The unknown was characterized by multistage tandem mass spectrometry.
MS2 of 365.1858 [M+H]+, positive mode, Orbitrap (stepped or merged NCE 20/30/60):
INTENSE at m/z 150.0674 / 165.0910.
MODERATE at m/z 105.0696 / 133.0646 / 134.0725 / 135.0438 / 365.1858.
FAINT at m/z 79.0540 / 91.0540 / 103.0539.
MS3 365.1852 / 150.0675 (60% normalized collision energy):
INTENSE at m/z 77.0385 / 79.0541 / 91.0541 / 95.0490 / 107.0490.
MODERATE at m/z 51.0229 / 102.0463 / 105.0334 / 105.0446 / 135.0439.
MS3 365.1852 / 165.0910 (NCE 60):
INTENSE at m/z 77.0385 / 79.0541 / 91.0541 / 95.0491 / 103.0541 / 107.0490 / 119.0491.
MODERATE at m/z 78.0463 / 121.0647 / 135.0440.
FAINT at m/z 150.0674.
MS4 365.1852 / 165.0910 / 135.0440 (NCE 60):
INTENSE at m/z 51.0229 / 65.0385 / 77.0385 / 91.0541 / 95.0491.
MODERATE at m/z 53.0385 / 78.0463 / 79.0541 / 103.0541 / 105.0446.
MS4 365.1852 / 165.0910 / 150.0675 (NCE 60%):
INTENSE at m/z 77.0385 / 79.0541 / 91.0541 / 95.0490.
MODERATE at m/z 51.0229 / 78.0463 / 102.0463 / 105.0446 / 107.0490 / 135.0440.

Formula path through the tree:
C22H25N2O3+, minus C13H15N2O gives C9H10O2+
C22H25N2O3+, minus C12H12N2O gives C10H13O2+, minus C2H6 gives C8H7O2+
C22H25N2O3+, minus C12H12N2O gives C10H13O2+, minus CH3 gives C9H10O2+
Question: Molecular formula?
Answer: C22H24N2O3
Question: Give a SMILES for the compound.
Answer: COc1ccc(CCn2c(C)nc(=O)c(-c3ccccc3)c2C)cc1OC
